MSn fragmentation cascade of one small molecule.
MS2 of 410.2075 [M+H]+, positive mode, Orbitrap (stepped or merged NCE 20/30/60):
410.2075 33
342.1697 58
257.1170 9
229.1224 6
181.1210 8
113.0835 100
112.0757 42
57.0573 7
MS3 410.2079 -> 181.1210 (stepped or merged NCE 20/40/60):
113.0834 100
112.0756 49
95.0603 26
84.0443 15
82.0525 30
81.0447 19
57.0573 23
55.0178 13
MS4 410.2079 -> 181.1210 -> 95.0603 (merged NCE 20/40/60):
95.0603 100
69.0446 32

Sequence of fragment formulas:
C23H28N3O4+ -(C14H13O3)-> C9H15N3O+ -(C4H8NO)-> C5H7N2+
Question: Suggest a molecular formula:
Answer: C23H27N3O4
Question: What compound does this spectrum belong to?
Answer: N-[3-(1H-imidazol-1-yl)propyl]-2-[(4-methyl-6-oxo-7,8,9,10-tetrahydro-6H-benzo[c]chromen-3-yl)oxy]propanamide
Question: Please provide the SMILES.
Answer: Cc1c(OC(C)C(=O)NCCCn2ccnc2)ccc2c3c(c(=O)oc12)CCCC3
